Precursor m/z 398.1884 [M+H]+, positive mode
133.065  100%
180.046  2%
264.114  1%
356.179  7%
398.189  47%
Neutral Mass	397.1802
Formula	C22H24FN3O3
Fragments	356.179 C20H23FN3O2+
Smiles	CCc1ccc(C(=O)N2CCN(C(=O)c3cc(NC(C)=O)ccc3F)CC2)cc1
Name	N-{3-[4-(4-ethylbenzoyl)piperazine-1-carbonyl]-4-fluorophenyl}acetamide
Instrument	Bruker timsTOF Pro 2
Collision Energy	20 eV
Ccs	187.8
